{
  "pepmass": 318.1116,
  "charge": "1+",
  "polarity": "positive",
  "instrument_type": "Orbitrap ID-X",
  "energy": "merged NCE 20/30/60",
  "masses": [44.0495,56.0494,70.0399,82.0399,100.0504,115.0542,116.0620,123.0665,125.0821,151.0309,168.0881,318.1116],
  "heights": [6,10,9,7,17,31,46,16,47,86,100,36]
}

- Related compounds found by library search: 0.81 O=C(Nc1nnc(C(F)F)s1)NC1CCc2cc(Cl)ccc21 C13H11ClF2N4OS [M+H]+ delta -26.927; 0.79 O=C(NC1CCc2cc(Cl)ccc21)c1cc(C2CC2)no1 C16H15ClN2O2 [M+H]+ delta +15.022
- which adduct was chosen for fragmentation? [M+H]+
- Formula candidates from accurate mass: C10H21F2N3O2S2 (0.0 ppm), C15H16ClN5O (0.0 ppm), C10H13F2N7O3 (-1.5 ppm), C13H20NO6P (+4.7 ppm), C13H15N7OS (-4.9 ppm); 28 CHNOPSFCl formulas within 5 ppm
- What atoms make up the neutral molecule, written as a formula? C15H16ClN5O
- Which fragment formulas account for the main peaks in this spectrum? 168.0881 C6H10N5O+; 151.0309 C9H8Cl+; 125.0821 C5H9N4+
- What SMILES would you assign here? O=C(NC1CCc2c(Cl)cccc21)N1CCn2cnnc2C1
